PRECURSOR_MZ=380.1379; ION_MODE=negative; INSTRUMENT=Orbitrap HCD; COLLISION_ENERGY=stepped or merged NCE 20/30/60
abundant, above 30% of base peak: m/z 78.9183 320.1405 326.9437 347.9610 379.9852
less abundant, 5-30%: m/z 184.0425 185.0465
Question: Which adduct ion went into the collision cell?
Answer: [M+Cl]-
Question: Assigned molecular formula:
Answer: C18H23N3O4
Question: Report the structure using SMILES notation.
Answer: CC(C)(C)OC(=O)NC1(C#N)CCN(C(=O)OCc2ccccc2)C1
